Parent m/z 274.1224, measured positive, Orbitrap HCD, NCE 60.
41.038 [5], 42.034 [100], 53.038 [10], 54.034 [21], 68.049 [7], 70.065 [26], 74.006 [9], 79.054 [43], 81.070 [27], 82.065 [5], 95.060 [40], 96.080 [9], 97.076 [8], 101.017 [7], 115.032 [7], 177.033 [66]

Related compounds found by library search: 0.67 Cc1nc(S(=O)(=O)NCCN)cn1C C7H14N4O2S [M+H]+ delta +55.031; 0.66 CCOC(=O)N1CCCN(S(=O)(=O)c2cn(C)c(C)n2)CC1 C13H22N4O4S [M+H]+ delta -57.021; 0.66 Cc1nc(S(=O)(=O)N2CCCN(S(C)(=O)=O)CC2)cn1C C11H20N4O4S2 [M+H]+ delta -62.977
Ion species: [M+H]+
Provide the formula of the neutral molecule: C11H19N3O3S
Give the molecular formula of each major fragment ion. 95.060 C5H7N2+, 79.054 C6H7+, 42.034 C2H4N+
Elucidated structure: Cc1nc(S(=O)(=O)N2CCCC2CCO)cn1C
